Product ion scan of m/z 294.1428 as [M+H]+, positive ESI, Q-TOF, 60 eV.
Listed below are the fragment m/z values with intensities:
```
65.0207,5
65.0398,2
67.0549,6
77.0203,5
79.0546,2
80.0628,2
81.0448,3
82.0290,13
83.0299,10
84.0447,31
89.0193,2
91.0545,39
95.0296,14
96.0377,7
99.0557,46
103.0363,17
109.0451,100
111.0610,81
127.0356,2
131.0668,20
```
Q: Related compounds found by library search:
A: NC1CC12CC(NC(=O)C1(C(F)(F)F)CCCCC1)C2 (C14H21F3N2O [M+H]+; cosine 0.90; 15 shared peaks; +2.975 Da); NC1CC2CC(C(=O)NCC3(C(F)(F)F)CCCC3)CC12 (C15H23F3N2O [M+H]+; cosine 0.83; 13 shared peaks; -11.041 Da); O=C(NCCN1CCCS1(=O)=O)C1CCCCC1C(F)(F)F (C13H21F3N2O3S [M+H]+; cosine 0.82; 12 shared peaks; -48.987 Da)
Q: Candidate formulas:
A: C12H18F3N3O2 (+1.4 ppm), C9H20ClN7O2 (-4.0 ppm), C18H16FN3 (+9.2 ppm); 20 CHNOPSFCl formulas within 10 ppm
Q: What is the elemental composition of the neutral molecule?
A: C12H18F3N3O2
Q: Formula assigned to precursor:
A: C12H19F3N3O2+
Q: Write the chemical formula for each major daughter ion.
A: 109.0451 C7H6F+; 99.0557 C4H7N2O+; 84.0447 C4H6NO+
Q: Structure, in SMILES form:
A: NC(=O)NC1(C(=O)NC2CCC(C(F)(F)F)CC2)CC1
